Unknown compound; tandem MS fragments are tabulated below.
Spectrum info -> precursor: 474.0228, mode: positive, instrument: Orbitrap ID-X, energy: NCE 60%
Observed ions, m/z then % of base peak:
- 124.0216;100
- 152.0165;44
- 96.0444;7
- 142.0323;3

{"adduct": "[M+H]+", "neutral_mass": "473.0157", "formula": "C19H16BrN5O3S", "rdbe": "14", "groups": "ester, amide, thioether, benzene ring, pyridine, pyrazole, aryl bromide", "smiles": "Cn1ncc(Br)c1C(=O)Oc1cccc(C=NNC(=O)CSc2ccccn2)c1"}
